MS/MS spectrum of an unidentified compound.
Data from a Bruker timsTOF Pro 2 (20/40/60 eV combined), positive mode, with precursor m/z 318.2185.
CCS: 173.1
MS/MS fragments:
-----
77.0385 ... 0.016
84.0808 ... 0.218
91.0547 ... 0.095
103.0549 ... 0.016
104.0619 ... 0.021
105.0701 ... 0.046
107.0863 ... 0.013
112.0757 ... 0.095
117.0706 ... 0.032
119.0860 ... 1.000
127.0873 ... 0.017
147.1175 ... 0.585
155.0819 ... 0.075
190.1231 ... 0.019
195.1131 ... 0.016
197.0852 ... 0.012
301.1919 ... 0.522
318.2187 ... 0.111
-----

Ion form [M+H]+; neutral M computed as 318.2185 - 1.0073 = 317.2112.
10 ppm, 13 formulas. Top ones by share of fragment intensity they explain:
C11H27N9S +0.7 ppm, 94%
C18H27N3O2 +2.8 ppm, 100%
C8H25F2N9O2 +4.1 ppm, 76%
C11H24FN9O +7.7 ppm, 95%
Best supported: C18H27N3O2, mass error +2.8 ppm, RDBE 7.
With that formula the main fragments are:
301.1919 C18H25N2O2+, loss of ammonia (H3N)
155.0819 C7H11N2O2+, loss of C11H17N
147.1175 C11H15+, loss of C7H13N3O2
119.0860 C9H11+, loss of C9H17N3O2
112.0757 C6H10NO+, loss of C12H18N2O
91.0547 C7H7+, loss of C11H21N3O2; benzyl/tropylium
84.0808 C5H10N+, loss of C13H18N2O2; tetrahydropyridinium (piperidine type)
The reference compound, Cc1ccc(CC(C)NC(=O)C2CCCN(C(N)=O)C2)c(C)c1, has the formula C18H27N3O2.
Stereochemistry: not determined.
